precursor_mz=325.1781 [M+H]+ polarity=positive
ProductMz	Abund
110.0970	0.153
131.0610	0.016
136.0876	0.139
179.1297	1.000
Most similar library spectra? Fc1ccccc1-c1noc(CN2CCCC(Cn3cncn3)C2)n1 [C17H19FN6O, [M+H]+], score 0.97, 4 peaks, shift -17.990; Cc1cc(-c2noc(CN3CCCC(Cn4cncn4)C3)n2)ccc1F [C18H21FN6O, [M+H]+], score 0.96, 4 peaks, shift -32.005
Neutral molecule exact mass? 324.1699
What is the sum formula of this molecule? C17H20N6O
What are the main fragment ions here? 179.1297 C9H15N4+; 136.0876 C7H10N3+; 110.0970 C7H12N+
Structure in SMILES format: c1ccc(-c2noc(CN3CCCC(Cn4cncn4)C3)n2)cc1
MS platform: Bruker timsTOF Pro 2
CE: 40 eV
Collision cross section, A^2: 178.0
